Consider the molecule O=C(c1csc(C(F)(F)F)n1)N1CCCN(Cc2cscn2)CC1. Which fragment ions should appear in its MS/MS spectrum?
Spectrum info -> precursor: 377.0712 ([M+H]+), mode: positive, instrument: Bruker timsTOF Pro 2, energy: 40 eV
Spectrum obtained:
70.9951 (9), 98.0060 (100), 155.0640 (7), 179.9732 (53), 208.9995 (35), 223.0153 (11), 237.0308 (35), 249.0310 (9)
Ion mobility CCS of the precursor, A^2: 173.2
